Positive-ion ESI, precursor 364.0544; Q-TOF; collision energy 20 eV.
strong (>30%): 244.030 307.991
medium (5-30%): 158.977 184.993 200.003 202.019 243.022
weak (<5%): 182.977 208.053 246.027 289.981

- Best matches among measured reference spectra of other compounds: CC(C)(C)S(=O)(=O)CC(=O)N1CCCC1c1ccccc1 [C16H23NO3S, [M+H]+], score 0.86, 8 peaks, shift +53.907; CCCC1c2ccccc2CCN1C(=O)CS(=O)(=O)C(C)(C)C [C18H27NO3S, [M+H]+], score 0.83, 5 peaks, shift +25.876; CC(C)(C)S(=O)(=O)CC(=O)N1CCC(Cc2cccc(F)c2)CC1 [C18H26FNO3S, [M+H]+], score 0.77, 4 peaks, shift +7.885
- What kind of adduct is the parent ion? [M+H]+
- Composition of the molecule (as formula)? C15H19Cl2NO3S
- Main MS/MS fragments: 307.991 C11H12Cl2NO3S+, 244.030 C11H12Cl2NO+, 200.003 C9H8Cl2N+, 184.993 C9H7Cl2+, 158.977 C7H5Cl2+
- Key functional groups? amide, sulfone, benzene ring, aryl chloride
- SMILES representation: C(=O)(CS(=O)(=O)C(C)(C)C)NC1CC1c1ccc(Cl)cc1Cl
